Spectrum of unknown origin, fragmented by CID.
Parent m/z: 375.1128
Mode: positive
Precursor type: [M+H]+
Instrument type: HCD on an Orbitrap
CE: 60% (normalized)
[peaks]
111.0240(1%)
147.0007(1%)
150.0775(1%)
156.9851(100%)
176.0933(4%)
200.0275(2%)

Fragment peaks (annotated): 176.0933 C8H10N5+; 156.9851 C7H3ClFO+
MolecularFormula: C17H16ClFN6O
Which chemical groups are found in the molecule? amide; benzene ring; piperazine; imidazole; pyrimidine; aryl fluoride; aryl chloride
Elucidated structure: Cn1cnc2c(N3CCN(C(=O)c4ccc(Cl)cc4F)CC3)ncnc21
